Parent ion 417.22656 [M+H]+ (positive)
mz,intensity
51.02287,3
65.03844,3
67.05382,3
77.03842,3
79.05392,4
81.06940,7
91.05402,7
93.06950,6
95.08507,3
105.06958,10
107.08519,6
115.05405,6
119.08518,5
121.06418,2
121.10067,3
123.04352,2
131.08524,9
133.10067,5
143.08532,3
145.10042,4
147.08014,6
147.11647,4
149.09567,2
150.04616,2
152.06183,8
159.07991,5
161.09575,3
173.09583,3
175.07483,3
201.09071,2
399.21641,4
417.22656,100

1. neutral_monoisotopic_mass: 416.2199
2. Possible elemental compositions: C20H36F4S2 (-0.4 ppm), C23H27F3N4 (+1.2 ppm), C24H32O6 (-1.5 ppm), C16H35F2N4O2PS (+1.5 ppm); 52 CHNOPSFCl formulas within 5 ppm
3. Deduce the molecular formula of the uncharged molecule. C24H32O6
4. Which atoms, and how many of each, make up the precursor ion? C24H33O6+
5. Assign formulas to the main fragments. 147.08014 C10H11O+; 131.08524 C10H11+; 105.06958 C8H9+; 91.05402 C7H7+; 81.06940 C6H9+
6. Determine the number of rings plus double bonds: 9
7. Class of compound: Steroids and steroid derivatives
8. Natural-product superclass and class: Terpenoids; Steroids
9. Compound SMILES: CC12CCC(O)CC1CCC1C2C(=O)C(O)C2(C)C(c3ccc(=O)oc3)CCC12O
10. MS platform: Orbitrap ID-X, MSn scans merged into one pseudo-MS2
11. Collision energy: NCE 20/40/60 merged
